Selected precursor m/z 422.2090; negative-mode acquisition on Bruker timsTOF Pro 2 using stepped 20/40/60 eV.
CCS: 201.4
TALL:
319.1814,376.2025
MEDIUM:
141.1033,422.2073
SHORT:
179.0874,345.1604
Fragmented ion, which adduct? [M+HCOO]-
Possible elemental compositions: C17H32ClF4NO (-0.2 ppm), C16H32F4NO2P (+0.3 ppm), C23H27N3O2 (+1.2 ppm), C10H29F2N9O2S (-6.6 ppm); 44 CHNOPSFCl formulas within 10 ppm
What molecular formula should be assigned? C23H27N3O2
Which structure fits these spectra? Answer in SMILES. CNC(=O)NC(C)(C)C(=O)NCC1CC2c3ccccc3C1c1ccccc12
